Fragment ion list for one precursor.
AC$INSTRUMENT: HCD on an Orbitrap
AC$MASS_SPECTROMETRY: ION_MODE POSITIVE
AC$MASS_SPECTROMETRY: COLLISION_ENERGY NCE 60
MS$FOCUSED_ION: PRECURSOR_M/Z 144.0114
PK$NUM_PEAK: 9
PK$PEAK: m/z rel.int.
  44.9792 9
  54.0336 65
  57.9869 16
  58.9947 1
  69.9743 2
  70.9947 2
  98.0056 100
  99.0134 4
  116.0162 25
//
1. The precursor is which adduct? [M+H]+
2. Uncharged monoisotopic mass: 143.0041
3. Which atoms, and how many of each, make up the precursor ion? C5H6NO2S+
4. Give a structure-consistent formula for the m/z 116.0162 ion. C4H6NOS+
5. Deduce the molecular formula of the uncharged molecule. C5H5NO2S
6. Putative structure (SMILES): O=C(O)Cc1nccs1
